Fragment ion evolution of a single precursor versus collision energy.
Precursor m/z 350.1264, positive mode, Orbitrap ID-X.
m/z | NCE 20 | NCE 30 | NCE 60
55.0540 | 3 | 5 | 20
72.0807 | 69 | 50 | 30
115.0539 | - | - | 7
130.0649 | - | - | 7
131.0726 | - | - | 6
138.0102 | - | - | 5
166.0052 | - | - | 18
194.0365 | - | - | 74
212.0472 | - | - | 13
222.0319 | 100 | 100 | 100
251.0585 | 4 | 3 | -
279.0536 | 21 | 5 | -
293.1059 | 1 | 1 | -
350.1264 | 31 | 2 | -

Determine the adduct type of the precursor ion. [M+H]+. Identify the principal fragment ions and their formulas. 279.0536 C13H12ClN2O3+, 222.0319 C11H9ClNO2+, 194.0365 C10H9ClNO+, 166.0052 C8H5ClNO+, 72.0807 C4H10N+, 55.0540 C4H7+. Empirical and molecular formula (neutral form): C17H20ClN3O3. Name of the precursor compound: 4-[2-chloro-5-(2-oxopyrrolidin-1-yl)benzoyl]-5,5-dimethylpiperazin-2-one. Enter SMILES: C1CCC(=O)N1c1ccc(Cl)c(C(=O)N2CC(=O)NCC2(C)C)c1.
